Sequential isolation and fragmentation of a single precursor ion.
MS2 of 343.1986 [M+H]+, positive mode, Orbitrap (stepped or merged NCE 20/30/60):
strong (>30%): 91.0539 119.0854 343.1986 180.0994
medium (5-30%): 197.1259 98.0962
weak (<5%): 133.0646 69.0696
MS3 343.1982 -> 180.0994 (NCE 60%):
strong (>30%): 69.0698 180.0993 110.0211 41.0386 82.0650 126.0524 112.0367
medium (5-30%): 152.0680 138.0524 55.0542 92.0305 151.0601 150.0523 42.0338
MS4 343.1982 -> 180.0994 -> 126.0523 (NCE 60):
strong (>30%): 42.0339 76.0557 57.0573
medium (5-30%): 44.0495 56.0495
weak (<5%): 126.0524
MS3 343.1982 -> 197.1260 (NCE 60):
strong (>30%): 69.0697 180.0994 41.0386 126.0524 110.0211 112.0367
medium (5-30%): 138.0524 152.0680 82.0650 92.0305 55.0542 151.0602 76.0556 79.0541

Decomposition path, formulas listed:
C18H26F3N2O+ -(C10H13NO)-> C8H13F3N+ -(C4H6)-> C4H7F3N+
C18H26F3N2O+ -(C10H10O)-> C8H16F3N2+
FORMULA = C18H25F3N2O
SMILES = CCC(C(=O)NCC1CCN(CC(F)(F)F)CC1)c1ccccc1
